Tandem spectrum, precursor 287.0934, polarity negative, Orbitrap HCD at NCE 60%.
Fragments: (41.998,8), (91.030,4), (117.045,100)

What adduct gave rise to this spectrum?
[M-H]-
Formula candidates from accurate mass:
C17H12N4O (-1.5 ppm), C10H9FN10 (+3.8 ppm), C7H21N4O4PS (-5.0 ppm); 20 CHNOPSFCl formulas within 5 ppm
Chemical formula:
C17H12N4O
Compound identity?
N-(quinolin-3-yl)imidazo[1,2-a]pyridine-6-carboxamide
Give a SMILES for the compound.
c1cc(C(=O)Nc2cnc3ccccc3c2)cn2ccnc12
